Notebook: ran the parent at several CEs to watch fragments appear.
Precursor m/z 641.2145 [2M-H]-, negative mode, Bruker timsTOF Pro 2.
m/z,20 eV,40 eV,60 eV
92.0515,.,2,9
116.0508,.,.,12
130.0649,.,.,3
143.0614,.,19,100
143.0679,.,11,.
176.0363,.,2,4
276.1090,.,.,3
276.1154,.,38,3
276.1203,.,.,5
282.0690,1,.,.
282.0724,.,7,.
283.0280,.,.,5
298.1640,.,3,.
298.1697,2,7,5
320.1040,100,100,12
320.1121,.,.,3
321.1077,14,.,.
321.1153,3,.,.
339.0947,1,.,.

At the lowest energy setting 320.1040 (C18H14N3O3-) is the base peak; at the highest, 143.0614 (C9H7N2-) is.
Fragments: 320.1040 C18H14N3O3-, 276.1154 C17H14N3O-, 143.0614 C9H7N2-, 116.0508 C8H6N-
Formula: C18H15N3O3
Smiles: Cc1ccc(C(=O)O)cc1NC(=O)c1cnn(-c2ccccc2)c1
Name: 4-methyl-3-(1-phenyl-1H-pyrazole-4-amido)benzoic acid
